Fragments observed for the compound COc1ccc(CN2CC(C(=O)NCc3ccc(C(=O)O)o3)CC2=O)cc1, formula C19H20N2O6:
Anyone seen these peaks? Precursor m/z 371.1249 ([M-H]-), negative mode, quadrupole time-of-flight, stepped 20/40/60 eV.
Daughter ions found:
LARGE: 327.1338 [C18H19N2O4-] 178.0507 [C9H8NO3-]. MEDIUM: 96.0449 [C5H6NO-] 247.1090 [C13H15N2O3-] 98.0245 [C4H4NO2-]. SMALL: 95.0133 [C5H3O2-] 371.1280 [C19H19N2O6-].
CCS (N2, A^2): 190.2
